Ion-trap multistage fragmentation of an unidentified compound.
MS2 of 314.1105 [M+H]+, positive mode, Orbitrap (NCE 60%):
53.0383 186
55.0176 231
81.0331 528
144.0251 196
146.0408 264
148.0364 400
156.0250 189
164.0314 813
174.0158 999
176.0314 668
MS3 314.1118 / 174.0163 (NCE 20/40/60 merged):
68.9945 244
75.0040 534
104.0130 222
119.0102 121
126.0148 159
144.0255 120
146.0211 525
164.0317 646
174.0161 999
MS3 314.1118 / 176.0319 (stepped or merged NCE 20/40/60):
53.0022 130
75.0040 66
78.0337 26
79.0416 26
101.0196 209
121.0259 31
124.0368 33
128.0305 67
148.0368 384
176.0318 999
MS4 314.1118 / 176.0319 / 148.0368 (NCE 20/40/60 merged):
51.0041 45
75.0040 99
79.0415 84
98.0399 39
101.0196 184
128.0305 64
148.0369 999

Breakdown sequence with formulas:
C14H15F3N3O2+, minus C7H12N2O gives C7H3F3NO+
C14H15F3N3O2+, minus C7H10N2O gives C7H5F3NO+, minus CO gives C6H5F3N+
- Formula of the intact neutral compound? C14H14F3N3O2
- Structure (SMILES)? O=C1CC2(CCN(C(=O)c3cncc(C(F)(F)F)c3)C2)CN1
